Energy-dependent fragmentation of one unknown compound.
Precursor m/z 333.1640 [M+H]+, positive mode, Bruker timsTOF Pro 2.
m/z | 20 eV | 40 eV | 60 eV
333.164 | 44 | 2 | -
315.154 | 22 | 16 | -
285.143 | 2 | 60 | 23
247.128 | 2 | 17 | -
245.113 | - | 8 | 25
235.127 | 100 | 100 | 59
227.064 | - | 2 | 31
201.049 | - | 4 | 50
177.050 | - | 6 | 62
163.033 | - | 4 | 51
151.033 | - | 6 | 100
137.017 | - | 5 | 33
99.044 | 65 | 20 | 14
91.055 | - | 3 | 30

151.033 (C7H7N2S+) becomes the base peak at high energy, while 235.127 (C13H19N2S+) holds that role at low energy.
- Deduce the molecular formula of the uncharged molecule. C18H24N2O2S
- What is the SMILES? CC(C)(C)C1CCc2c(sc(NC(=O)C3CCOC3)c2C#N)C1
